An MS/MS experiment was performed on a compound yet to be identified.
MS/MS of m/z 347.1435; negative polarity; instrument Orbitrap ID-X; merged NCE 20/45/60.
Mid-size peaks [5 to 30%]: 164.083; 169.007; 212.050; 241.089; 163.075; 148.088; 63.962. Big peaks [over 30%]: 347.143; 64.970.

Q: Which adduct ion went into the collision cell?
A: [M-H]-
Q: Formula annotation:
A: C18H24N2O3S
Q: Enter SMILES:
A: CCOc1cc(C)c(S(=O)(=O)NCc2ccncc2)cc1C(C)C
